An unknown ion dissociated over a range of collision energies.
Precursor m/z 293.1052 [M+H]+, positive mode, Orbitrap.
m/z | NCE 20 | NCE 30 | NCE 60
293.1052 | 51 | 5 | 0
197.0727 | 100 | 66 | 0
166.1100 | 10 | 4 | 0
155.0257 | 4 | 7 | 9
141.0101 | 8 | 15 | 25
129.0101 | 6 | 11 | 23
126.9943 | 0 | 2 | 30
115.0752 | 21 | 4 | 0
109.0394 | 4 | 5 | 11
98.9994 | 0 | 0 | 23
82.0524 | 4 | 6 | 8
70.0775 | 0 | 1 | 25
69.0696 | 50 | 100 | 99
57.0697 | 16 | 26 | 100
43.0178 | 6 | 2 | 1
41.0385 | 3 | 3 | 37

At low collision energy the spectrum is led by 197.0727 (C11H14ClO+); at high energy, 57.0697 (C4H9+) takes over.
Peak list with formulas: 197.0727 C11H14ClO+, 166.1100 C9H14N2O+, 141.0101 C7H6ClO+, 129.0101 C6H6ClO+, 126.9943 C6H4ClO+, 115.0752 C6H11O2+, 109.0394 C5H5N2O+, 98.9994 C5H4Cl+. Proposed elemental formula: C15H17ClN2O2. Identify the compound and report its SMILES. c1(OC(C(=O)C(C)(C)C)n2ccnc2)ccc(Cl)cc1. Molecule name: Climbazole.
